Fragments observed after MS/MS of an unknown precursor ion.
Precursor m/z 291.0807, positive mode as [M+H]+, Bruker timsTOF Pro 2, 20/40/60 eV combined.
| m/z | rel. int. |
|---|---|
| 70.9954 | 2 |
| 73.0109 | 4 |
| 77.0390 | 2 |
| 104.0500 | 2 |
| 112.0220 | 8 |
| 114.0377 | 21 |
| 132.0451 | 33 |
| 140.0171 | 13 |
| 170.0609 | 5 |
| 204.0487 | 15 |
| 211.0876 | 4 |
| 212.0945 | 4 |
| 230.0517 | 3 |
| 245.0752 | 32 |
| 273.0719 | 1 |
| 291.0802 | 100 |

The [M+H]+ assignment implies a neutral mass of 291.0807 - 1.0073 = 290.0734 Da.
Entry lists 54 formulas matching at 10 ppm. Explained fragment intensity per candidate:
C6H16ClFN6O2S +2.1 ppm, 81%
C14H14N2O3S +3.1 ppm, 96%
C8H15N6O2PS +6.7 ppm, 75%
Best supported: C14H14N2O3S, mass error +3.1 ppm, RDBE 9.
So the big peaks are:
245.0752 C13H13N2OS+, loss of formic acid (or H2O + CO) (CH2O2)
230.0517 C12H10N2OS+, loss of C2H5O2
140.0171 C6H6NOS+, loss of C8H9NO2
132.0451 C8H6NO+, loss of C6H9NO2S
114.0377 C5H8NS+, loss of C9H7NO3
112.0220 C5H6NS+, loss of C9H9NO3
Identified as 2-[3-(2,4-dimethyl-1,3-thiazole-5-amido)phenyl]acetic acid (C14H14N2O3S); SMILES: Cc1nc(C)c(C(=O)Nc2cccc(CC(=O)O)c2)s1
